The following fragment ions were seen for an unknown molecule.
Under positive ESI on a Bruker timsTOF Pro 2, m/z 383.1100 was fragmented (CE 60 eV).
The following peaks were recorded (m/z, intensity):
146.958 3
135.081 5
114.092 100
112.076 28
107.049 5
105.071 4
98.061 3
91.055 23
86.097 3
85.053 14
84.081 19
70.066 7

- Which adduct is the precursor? [M+H]+
- Molecular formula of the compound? C17H22N2O4S2
- What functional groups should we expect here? tertiary amine, sulfonamide, benzene ring, morpholine, thiophene
- Canonical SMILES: C(NS(=O)(=O)c1ccsc1)c1ccccc1OCCN1CCOCC1
